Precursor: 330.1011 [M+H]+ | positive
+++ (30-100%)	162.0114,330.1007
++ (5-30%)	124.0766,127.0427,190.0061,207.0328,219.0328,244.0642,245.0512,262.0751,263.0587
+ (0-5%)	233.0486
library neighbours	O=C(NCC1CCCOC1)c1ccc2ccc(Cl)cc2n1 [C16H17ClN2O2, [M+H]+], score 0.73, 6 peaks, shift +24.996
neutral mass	329.0931
candidate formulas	C14H19NO6S (+1.6 ppm), C17H16ClN3O2 (+2.2 ppm), C10H18F2N3O5P (-4.2 ppm); 61 CHNOPSFCl formulas within 10 ppm
formula	C17H16ClN3O2
smiles	O=C(NC1CN(C(=O)c2ccc3ccc(Cl)cc3n2)C1)C1CC1
instrument	Bruker timsTOF Pro 2
collision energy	20/40/60 eV combined
ccs	174.9
